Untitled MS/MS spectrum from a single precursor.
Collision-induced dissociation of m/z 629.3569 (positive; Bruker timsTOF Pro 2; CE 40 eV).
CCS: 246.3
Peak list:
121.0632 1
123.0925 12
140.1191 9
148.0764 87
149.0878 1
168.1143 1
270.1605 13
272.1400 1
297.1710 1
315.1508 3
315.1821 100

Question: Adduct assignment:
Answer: [2M+H]+
Question: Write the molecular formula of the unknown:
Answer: C17H22N4O2
Question: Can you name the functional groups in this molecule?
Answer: amide, secondary amine, benzene ring, pyrazole
Question: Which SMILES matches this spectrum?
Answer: CC(C)n1ccc(CNC(=O)C2NCCOc3ccccc32)n1
